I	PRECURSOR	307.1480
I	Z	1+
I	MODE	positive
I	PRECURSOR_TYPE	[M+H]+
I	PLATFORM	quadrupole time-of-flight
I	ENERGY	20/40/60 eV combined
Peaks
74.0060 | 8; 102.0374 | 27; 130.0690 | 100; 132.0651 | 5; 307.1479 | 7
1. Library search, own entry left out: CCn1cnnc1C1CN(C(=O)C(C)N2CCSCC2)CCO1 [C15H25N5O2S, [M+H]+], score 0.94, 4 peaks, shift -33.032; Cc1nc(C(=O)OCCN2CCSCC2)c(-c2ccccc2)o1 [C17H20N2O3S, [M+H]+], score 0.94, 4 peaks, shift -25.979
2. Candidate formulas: C9H22N8S2 (-0.5 ppm), C16H22N2O2S (+1.7 ppm), C13H23FN2O3S (-2.0 ppm), C11H17F3N6O (-2.8 ppm), C7H21F2N6O3P (+8.6 ppm); 33 CHNOPSFCl formulas within 10 ppm
3. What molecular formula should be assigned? C16H22N2O2S
4. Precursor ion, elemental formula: C16H23N2O2S+
5. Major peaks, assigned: 130.0690 C6H12NS+; 102.0374 C4H8NS+; 74.0060 C2H4NS+
6. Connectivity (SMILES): CC(C(=O)N1CCCc2cccc(O)c21)N1CCSCC1
